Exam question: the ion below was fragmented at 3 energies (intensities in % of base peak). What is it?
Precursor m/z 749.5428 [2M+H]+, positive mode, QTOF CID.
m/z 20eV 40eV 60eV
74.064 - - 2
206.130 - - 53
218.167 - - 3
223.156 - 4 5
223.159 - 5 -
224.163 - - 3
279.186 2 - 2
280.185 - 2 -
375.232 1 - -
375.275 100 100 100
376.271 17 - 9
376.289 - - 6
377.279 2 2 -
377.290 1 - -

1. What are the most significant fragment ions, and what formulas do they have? 375.275 C21H35N4O2+; 206.130 C11H16N3O+
2. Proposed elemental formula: C21H34N4O2
3. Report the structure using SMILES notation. Cn1cc(NC(=O)NC2CCOC3(CCCCC3)C2)c(C2CCCCC2)n1
